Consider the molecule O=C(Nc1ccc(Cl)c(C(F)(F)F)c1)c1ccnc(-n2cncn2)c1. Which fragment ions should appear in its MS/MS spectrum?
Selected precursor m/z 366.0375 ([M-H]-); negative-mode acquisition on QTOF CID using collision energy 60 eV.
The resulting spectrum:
tall [>30%]: 68.0262. medium [5-30%]: 145.0519 156.0072 135.9998. short [<5%]: 219.9790 184.0007.
